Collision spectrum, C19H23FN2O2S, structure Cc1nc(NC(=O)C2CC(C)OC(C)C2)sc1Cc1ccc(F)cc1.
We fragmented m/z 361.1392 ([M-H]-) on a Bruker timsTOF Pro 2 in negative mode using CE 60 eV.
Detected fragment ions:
strong at m/z 181.0987.
medium at m/z 112.0097 146.0410.
weak at m/z 69.9886 153.0180 187.0684 194.0446 219.0388.
CCS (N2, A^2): 200.2
